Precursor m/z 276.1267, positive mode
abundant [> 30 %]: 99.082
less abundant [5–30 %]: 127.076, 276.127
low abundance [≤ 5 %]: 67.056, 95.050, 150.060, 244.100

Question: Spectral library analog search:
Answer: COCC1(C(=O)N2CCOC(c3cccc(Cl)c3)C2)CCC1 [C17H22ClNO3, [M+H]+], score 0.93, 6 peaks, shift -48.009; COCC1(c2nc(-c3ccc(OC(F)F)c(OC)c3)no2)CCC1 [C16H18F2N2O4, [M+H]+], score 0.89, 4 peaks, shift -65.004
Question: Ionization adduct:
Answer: [M+H]+
Question: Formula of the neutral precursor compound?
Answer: C12H21NO4S
Question: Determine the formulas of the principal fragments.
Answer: 127.076 C7H11O2+, 99.082 C6H11O+, 67.056 C5H7+
Question: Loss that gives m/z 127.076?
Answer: C5H11NO2S
Question: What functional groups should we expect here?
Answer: amide, sulfone, methoxy
Question: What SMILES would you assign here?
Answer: COCC1(C(=O)N2CCCS(=O)(=O)CC2)CCC1
Question: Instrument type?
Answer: Bruker timsTOF Pro 2
Question: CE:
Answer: 20 eV
Question: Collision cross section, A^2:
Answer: 157.1
